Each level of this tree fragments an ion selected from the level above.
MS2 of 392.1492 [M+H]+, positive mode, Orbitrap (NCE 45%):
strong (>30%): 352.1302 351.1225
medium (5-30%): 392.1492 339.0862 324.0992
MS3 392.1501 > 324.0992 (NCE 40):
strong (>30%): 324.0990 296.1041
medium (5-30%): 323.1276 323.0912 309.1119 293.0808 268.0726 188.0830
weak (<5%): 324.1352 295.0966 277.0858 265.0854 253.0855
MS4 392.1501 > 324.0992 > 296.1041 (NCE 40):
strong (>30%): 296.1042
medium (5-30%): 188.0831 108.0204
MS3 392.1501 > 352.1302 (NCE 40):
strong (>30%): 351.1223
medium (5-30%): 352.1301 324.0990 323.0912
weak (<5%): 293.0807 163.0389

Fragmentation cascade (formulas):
C23H22NO5+ -(C4H6N)-> C19H16O5+ -(CO)-> C18H16O4+
C23H22NO5+ -(C2H2N)-> C21H20O5+
- From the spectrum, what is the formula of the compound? C23H21NO5
- Which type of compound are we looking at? Isoflav-2-enes
- SMILES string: CCc1cc2c(=O)c(-c3ccc4c(c3)OCCCO4)c(C)oc2cc1OCC#N
